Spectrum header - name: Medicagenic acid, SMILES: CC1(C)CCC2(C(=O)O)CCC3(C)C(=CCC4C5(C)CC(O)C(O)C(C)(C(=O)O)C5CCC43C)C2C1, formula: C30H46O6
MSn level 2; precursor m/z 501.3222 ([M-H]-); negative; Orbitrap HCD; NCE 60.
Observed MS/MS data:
mz,Rel. Int.,assignment
75.0082,614,
405.2797,86,C28H37O2-
409.2750,627,C27H37O3-
421.3110,367,C29H41O2-
425.3062,999,C28H41O3-
437.3065,772,C29H41O3-
439.3219,711,C29H43O3-
455.3160,229,C29H43O4-
465.3017,82,C30H41O4-
483.3119,566,C30H43O5-
501.3237,168,C30H45O6-
